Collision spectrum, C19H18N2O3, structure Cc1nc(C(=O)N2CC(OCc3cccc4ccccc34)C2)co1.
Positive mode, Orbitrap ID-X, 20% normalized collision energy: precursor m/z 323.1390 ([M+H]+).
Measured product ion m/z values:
Mass = 127.050 128.034 139.050 141.070 155.085 165.066 167.085 169.061 179.085 197.096 293.128
height = 0.05 0.26 0.33 0.93 0.11 0.05 1.00 0.08 0.59 0.09 0.04
label = [C5H7N2O2+] - [C6H7N2O2+] [C11H9+] [C12H11+] [C8H9N2O2+] [C13H11+] [C7H9N2O3+] [C14H11+] [C14H13O+] [C18H17N2O2+]
